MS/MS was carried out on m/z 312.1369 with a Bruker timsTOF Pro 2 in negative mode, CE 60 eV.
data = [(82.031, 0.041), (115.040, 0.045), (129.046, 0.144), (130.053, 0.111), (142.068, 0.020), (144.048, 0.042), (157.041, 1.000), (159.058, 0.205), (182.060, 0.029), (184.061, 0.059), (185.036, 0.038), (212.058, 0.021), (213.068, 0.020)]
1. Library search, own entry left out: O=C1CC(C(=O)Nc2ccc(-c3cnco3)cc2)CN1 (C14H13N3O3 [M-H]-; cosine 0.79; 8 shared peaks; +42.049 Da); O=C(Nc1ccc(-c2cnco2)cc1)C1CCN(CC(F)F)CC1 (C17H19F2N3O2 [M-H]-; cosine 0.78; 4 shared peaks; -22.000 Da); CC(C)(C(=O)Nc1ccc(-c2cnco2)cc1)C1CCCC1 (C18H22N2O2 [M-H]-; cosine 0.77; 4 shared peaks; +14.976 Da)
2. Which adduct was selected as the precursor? [M-H]-
3. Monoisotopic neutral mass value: 313.1426
4. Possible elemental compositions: C15H24NO4P (-0.4 ppm), C12H22F3N3OS (+1.9 ppm), C17H19N3O3 (+4.9 ppm), C12H17F2N7O (-6.7 ppm); 34 CHNOPSFCl formulas within 10 ppm
5. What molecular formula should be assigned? C17H19N3O3
6. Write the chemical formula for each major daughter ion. 159.058 C9H7N2O-; 157.041 C9H5N2O-; 144.048 C9H6NO-; 129.046 C8H5N2-; 82.031 C4H4NO-
7. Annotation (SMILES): CC(C)N1CC(C(=O)Nc2ccc(-c3cnco3)cc2)CC1=O
